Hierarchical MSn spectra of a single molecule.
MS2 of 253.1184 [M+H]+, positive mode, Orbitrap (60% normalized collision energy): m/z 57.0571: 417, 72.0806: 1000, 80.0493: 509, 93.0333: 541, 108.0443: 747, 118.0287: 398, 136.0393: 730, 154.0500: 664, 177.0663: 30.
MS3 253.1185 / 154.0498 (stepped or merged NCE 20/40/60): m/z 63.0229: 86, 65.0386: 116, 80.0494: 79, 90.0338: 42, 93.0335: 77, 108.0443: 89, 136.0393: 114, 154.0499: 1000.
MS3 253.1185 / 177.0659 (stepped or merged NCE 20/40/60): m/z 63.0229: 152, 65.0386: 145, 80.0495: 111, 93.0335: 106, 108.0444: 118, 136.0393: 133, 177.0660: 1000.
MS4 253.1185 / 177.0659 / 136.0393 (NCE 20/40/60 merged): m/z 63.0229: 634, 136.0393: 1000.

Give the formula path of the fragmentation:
C12H17N2O4+, minus C3H8O2 gives C9H9N2O2+, minus C2H3N gives C7H6NO2+
From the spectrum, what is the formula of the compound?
C12H16N2O4
Deduced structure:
Cc1nc(C(=O)N(C)CC(C)O)ccc1C(=O)O
